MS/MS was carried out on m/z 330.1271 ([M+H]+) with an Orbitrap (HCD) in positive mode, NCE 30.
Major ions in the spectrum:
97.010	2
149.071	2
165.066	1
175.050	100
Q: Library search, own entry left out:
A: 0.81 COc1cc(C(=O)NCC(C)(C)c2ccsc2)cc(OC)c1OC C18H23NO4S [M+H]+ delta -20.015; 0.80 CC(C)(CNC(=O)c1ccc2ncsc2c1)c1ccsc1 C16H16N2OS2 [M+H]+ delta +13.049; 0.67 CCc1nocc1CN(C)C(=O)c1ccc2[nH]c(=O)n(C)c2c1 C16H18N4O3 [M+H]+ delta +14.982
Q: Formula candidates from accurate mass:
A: C17H19N3O2S (+0.1 ppm), C9H21ClFN7OS (-0.8 ppm), C9H23N5O4S2 (+2.1 ppm), C19H20ClNO2 (+4.8 ppm); 27 CHNOPSFCl formulas within 5 ppm
Q: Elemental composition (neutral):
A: C17H19N3O2S
Q: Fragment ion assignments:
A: 175.050 C9H7N2O2+
Q: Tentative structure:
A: CC(CNC(=O)c1ccc2[nH]c(=O)n(C)c2c1)Cc1cccs1
